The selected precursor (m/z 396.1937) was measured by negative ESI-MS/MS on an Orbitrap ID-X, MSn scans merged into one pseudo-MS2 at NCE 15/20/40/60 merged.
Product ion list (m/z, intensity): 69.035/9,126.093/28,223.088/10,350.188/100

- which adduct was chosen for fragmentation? [M+HCOO]-
- What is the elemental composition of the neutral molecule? C21H25N3O2
- Exercise: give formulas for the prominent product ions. 350.188 C21H24N3O2-, 223.088 C14H11N2O-, 126.093 C7H12NO-
- Neutral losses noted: CH2O2 (formic acid from the adduct) to 350.188
- Rings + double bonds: 11
- Can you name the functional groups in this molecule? urea; benzene ring; pyridine; morpholine
- SMILES: Cc1ccc(Cc2ccccn2)cc1NC(=O)N1CCOC2(CCC2)C1
